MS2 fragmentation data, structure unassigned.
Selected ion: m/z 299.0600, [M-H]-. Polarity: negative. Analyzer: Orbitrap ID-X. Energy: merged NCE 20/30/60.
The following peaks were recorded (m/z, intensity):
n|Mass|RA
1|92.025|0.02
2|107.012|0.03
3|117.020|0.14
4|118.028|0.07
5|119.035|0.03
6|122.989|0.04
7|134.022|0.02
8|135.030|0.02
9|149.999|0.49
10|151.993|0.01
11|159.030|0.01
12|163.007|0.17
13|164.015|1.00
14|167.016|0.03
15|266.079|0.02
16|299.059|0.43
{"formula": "C14H12N4O2S", "smiles": "c12[nH]cnc1ncnc2SCC(=O)c1ccc(OC)cc1"}
